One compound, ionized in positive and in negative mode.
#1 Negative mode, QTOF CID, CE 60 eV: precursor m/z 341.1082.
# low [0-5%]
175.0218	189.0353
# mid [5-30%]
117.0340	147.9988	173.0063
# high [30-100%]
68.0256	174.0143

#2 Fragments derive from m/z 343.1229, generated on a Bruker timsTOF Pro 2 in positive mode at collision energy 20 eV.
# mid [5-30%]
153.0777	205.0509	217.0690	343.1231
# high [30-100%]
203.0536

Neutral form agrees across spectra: 342.1155 from 341.1082 as [M-H]-, 342.1156 from 343.1229 as [M+H]+.
Chemical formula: C17H18N4O2S. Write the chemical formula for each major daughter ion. from the [M-H]- precursor, 173.0063 C10H5OS-, 68.0256 C2H2N3-. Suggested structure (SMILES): N(Cc1cc(-c2ccc(OC)cc2)cs1)C(=O)C(C)n1cncn1.
